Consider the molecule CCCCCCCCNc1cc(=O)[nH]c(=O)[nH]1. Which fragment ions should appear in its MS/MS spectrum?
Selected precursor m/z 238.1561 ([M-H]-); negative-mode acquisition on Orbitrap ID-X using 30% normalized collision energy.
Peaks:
mass/charge = 41.998; 238.155; 126.030; 153.139; 195.149
Abund = 100; 92; 14; 11; 9
label = CNO-; C12H20N3O2-; C4H4N3O2-; -; -
